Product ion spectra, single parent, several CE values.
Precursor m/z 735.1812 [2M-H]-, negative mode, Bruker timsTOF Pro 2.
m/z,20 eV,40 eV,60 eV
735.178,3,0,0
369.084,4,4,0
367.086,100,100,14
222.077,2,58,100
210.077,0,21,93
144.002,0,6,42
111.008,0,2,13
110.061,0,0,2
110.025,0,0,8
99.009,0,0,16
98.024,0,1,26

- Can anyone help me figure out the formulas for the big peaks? 222.077 C11H12NO4-; 210.077 C10H12NO4-; 98.024 C4H4NO2-
- Molecular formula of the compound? C17H18ClFN2O4
- Name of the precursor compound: 2-{3-[1-(4-chloro-3-fluorophenyl)-5-oxopyrrolidine-3-amido]cyclobutyl}acetic acid
- Canonical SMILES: O=C(O)CC1CC(NC(=O)C2CC(=O)N(c3ccc(Cl)c(F)c3)C2)C1
